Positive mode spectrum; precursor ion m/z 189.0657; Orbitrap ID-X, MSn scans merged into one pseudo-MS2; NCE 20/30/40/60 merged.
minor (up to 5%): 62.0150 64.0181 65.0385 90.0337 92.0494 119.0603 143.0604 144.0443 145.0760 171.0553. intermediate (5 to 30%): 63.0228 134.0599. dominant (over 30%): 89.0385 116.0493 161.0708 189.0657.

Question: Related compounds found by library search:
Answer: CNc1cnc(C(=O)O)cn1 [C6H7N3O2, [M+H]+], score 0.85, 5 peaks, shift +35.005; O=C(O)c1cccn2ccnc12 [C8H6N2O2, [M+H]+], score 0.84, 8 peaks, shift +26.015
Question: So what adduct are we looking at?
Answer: [M+H]+
Question: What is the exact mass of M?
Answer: 188.0586
Question: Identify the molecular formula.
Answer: C10H8N2O2
Question: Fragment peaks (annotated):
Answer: 171.0553 C10H7N2O+, 161.0708 C9H9N2O+, 143.0604 C9H7N2+
Question: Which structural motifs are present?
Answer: carboxylic acid, benzene ring, pyridine
Question: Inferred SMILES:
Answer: Nc1cc(C(=O)O)nc2ccccc12
